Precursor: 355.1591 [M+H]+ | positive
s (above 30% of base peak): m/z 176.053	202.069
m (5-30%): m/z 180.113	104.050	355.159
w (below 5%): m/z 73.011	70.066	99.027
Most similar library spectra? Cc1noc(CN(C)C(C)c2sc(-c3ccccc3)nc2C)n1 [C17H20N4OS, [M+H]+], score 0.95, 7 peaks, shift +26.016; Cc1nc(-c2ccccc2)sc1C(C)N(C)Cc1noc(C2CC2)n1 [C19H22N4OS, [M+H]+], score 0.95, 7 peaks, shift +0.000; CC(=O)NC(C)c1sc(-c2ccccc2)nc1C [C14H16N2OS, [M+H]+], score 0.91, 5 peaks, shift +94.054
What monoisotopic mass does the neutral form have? 354.1514
Candidate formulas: C19H22N4OS (+1.1 ppm), C17H29Cl2FO2 (-2.9 ppm), C16H20F2N4O3 (+4.2 ppm), C16H28F2O2S2 (+5.5 ppm), C17H32Cl2OS (-9.2 ppm); 66 CHNOPSFCl formulas within 10 ppm
Neutral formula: C19H22N4OS
Give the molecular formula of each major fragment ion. 202.069 C12H12NS+, 180.113 C9H14N3O+, 176.053 C10H10NS+, 70.066 C4H8N+
Fragment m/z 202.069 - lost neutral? C7H11N3O
Substructures: tertiary amine, benzene ring, thiazole
SMILES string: Cc1nc(-c2ccccc2)sc1C(C)N(C)Cc1nc(C2CC2)no1
Which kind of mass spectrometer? Bruker timsTOF Pro 2
Which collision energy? 20/40/60 eV combined
Collision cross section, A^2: 182.1
